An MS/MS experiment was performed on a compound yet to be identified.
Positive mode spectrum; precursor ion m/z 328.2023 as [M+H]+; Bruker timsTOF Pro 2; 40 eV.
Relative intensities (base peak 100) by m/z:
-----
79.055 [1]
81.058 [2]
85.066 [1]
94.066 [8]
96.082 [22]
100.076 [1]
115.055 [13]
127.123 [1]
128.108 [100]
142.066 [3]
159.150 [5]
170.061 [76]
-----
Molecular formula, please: C19H25N3O2. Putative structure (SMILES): COC1CC(CN(C)C(=O)c2ccc(-c3ccccc3)[nH]2)N(C)C1.
